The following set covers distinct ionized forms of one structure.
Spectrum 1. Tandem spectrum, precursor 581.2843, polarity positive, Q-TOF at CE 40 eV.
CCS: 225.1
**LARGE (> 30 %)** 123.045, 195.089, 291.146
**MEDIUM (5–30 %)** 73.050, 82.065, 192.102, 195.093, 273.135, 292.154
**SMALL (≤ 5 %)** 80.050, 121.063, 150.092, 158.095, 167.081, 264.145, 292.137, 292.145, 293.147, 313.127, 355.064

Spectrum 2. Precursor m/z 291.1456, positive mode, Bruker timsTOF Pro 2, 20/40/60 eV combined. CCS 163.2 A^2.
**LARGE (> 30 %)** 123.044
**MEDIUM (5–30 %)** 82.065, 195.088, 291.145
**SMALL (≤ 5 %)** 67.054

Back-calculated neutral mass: 290.1385 from 581.2843 as [2M+H]+; 290.1383 from 291.1456 as [M+H]+.
Formula: C14H18N4O3
Fragments: from the [2M+H]+ precursor, 291.146 C14H19N4O3+; 273.135 C14H17N4O2+; 195.089 C8H11N4O2+; 123.045 C7H7O2+; 82.065 C5H8N+
Smiles: Cc1cc(C)c(C(=O)N2CCC(O)(Cn3ccnn3)C2)o1
